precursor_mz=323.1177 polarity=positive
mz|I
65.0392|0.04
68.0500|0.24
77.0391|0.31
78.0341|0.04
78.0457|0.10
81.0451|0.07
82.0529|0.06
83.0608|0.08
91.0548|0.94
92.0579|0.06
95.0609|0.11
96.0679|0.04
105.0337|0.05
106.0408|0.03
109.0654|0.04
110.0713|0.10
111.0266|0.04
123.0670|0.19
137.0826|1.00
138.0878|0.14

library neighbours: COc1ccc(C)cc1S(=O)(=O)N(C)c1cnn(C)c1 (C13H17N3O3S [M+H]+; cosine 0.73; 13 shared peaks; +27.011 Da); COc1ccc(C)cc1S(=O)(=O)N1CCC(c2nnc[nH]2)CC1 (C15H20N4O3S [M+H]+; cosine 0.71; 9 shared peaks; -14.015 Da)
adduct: [M+H]+
formula: C14H18N4O3S
precursor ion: C14H19N4O3S+
rdbe: 8
smiles: N(c1nc(C2CC2)nn1C)S(=O)(=O)c1cc(C)ccc1OC
name: N-(3-cyclopropyl-1-methyl-1H-1,2,4-triazol-5-yl)-2-methoxy-5-methylbenzene-1-sulfonamide
instrument: Bruker timsTOF Pro 2
collision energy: 60 eV
ccs: 173.5
